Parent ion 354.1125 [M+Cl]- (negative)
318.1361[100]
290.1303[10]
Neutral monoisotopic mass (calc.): 319.1433. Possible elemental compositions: C18H17N5O (-0.7 ppm), C10H21N7O3S (+1.4 ppm), C15H26FNOS2 (-2.8 ppm); 17 CHNOPSFCl formulas within 5 ppm. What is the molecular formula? C18H17N5O. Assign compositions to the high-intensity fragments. 318.1361 C18H16N5O-. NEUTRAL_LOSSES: ClH (hydrogen chloride) to 318.1361. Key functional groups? methoxy, benzene ring, indole. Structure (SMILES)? COc1ccc(-n2nnnc2-c2c[nH]c3c(C)c(C)ccc23)cc1. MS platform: Orbitrap ID-X. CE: NCE 15%.
